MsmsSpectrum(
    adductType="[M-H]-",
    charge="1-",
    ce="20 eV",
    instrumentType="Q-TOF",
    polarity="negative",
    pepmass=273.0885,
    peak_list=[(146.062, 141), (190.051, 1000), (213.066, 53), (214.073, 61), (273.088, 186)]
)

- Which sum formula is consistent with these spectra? C14H14N2O4
- Give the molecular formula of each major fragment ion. 214.073 C12H10N2O2-; 213.066 C12H9N2O2-; 190.051 C10H8NO3-; 146.062 C9H8NO-
- Anyone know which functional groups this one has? carboxylic acid; amide; benzene ring
- 2D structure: Cc1cc(C(=O)Nc2ccc(CCC(=O)O)cc2)on1
